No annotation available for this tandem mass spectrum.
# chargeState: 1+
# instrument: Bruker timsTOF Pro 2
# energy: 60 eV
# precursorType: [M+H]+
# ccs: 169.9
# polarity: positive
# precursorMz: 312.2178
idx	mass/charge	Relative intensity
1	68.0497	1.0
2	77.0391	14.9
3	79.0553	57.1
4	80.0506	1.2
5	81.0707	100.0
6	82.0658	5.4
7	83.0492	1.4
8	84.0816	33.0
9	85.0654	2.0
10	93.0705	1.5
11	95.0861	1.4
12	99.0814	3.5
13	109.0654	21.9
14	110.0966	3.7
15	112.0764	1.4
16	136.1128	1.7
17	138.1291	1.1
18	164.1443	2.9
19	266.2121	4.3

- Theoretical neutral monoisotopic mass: 311.2097
- What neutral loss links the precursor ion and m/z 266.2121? CH2O2
- State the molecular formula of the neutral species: C17H29NO4
- Give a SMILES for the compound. O=C(N1CCC(OCC2CCOC2)CC1)C1(O)CCCCC1
